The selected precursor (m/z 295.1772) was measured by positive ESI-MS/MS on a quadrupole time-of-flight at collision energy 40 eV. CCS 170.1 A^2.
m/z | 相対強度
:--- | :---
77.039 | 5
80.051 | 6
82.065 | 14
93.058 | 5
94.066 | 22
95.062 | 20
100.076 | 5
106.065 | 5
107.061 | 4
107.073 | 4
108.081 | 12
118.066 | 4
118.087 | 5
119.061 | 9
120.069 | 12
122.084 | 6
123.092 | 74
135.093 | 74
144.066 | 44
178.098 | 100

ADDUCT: [M+H]+
FORMULA: C14H22N4O3
GROUPS: alcohol; urea; pyrrolidine; pyrazole
SMILES: Cn1ncc(C2CC2)c1CNC(=O)N1CC(O)CC1CO
